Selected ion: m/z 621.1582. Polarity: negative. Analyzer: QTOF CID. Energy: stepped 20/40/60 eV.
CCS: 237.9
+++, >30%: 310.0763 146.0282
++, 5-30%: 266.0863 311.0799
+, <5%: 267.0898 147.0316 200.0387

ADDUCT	[2M-H]-
NEUTRAL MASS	311.0827
FORMULA	C14H17NO5S
PRECURSOR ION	C28H33N2O10S2-
GROUPS	carboxylic acid; methoxy; sulfonamide; benzene ring
SMILES	COCc1cc(C(=O)O)cc(S(=O)(=O)NC2C=CCC2)c1
